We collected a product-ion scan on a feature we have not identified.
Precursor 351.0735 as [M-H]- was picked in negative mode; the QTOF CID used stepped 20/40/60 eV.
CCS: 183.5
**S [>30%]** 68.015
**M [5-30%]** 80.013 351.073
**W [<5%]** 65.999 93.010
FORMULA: C15H14F2N4O2S
SMILES: CCC(Nc1nnc(-c2ccon2)s1)c1ccc(OC(F)F)cc1
